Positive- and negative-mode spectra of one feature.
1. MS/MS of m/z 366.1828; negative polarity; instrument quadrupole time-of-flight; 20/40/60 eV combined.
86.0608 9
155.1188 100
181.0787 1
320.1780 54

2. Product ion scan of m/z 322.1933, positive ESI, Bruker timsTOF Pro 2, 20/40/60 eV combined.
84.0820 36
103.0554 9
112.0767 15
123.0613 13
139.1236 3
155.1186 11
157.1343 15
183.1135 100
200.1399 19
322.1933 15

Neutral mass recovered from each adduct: 321.1846 from 366.1828 as [M+HCOO]-, 321.1860 from 322.1933 as [M+H]+.
Molecular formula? C17H24FN3O2
What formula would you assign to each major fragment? from the [M+HCOO]- precursor, 320.1780 C17H23FN3O2-, 155.1188 C8H15N2O-, 86.0608 C4H8NO-
Structure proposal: CCNC(=O)C1CCCN(C(=O)NC(C)c2cccc(F)c2)C1
Identify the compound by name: N3-ethyl-N1-[1-(3-fluorophenyl)ethyl]piperidine-1,3-dicarboxamide
